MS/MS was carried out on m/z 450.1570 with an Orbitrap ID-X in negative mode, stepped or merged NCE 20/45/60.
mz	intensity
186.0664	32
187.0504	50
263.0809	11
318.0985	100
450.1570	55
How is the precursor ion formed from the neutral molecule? [M-H]-. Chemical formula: C26H21N5O3. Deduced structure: O=C(CCc1ccccc1)Nc1cc(-c2ccco2)nn1-c1nc(=O)cc(-c2ccccc2)[nH]1.
